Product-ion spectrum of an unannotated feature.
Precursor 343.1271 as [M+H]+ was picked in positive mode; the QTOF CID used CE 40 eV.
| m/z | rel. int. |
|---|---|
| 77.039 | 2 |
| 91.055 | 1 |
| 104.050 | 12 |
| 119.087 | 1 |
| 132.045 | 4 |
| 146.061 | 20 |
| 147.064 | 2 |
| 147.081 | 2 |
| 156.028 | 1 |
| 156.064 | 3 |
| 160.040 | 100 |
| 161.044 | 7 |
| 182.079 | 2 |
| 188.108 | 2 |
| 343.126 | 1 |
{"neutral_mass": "342.1191", "precursor_ion": "C16H18F3N2O3+", "fragments": "160.040 C9H6NO2+", "formula": "C16H17F3N2O3", "rdbe": "8", "groups": "amide, benzene ring, morpholine, trifluoromethyl", "smiles": "Cc1nc2ccc(C(=O)N3CC(C(F)(F)F)OC(C)(C)C3)cc2o1"}
